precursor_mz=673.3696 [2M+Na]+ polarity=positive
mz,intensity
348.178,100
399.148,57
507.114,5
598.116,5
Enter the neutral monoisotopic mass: 325.1903
Molecular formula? C18H23N5O
Fragment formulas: 348.178 C18H23N5NaO+
Instrument: Bruker timsTOF Pro 2
Which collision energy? 40 eV
Collision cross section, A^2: 260.0
